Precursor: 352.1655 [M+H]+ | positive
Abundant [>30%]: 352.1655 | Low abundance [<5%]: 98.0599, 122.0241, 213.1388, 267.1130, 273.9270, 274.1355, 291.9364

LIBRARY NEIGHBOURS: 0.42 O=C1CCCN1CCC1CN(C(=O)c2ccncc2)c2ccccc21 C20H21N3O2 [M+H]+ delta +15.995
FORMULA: C20H21N3O3
SMILES: O=C1CCCN1CCC1CN(C(=O)c2cc[nH]c(=O)c2)c2ccccc21
INSTRUMENT: Orbitrap ID-X
COLLISION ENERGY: 15% (normalized)
